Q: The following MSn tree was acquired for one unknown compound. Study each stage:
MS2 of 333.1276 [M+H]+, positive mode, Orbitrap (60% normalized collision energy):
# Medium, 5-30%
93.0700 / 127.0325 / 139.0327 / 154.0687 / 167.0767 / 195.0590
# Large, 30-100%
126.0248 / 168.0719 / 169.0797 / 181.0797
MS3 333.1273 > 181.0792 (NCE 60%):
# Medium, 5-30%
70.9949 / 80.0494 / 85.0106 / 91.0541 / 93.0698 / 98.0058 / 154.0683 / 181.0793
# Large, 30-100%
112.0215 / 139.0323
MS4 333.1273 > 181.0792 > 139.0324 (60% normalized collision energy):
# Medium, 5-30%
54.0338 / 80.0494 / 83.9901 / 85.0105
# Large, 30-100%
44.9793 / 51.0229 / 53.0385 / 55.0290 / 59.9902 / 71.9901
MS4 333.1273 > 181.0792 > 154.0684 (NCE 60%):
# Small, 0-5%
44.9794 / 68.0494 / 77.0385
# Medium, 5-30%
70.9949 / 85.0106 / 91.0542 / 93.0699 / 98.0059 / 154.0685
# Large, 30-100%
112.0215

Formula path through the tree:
C17H21N2O3S+ -(C8H8O3)-> C9H13N2S+ -(C3H6)-> C6H7N2S+
C17H21N2O3S+ -(C8H8O3)-> C9H13N2S+ -(CHN)-> C8H12NS+
Question: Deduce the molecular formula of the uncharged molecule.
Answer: C17H20N2O3S
Question: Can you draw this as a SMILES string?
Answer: COc1ccc(OCC(=O)Nc2nc3c(s2)CC(C)CC3)cc1
Question: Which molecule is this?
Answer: 2-(4-methoxyphenoxy)-N-(6-methyl-4,5,6,7-tetrahydro-1,3-benzothiazol-2-yl)acetamide
